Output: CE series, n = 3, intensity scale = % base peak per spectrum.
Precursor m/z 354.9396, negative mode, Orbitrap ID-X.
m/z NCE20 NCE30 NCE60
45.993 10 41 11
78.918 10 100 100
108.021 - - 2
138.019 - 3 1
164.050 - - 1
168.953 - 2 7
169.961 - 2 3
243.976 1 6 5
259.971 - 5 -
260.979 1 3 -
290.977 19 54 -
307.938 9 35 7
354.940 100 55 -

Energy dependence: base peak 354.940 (C12H8BrN2O4S-) at low CE -> 78.918 (Br-) at high CE.
What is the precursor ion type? [M-H]-
Can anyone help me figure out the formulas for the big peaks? 307.938 C12H7BrNO2S-; 78.918 Br-; 45.993 NO2-
Which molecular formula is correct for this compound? C12H9BrN2O4S
What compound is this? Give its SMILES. O=[N+]([O-])c1ccccc1S(=O)(=O)Nc1ccc(Br)cc1
